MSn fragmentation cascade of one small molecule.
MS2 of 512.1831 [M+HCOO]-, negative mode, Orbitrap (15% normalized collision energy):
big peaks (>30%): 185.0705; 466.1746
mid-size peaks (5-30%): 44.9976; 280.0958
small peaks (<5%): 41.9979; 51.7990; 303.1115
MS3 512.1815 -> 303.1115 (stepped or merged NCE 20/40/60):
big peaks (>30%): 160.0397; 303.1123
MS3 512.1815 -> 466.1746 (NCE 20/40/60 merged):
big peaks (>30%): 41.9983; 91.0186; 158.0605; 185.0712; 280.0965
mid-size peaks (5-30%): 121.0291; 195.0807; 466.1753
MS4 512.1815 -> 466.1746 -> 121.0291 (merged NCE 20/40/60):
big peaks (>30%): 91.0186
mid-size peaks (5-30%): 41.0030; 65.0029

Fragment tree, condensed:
C29H26N3O6- -(CH2O2)-> C28H24N3O4- -(C21H19N3O2)-> C7H5O2-
Molecular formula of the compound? C28H25N3O4. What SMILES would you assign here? c1ccc2c(CCNC(=O)C3c4ccccc4C(=O)N(C)C3c3ccc4c(c3)OCO4)c[nH]c2c1.
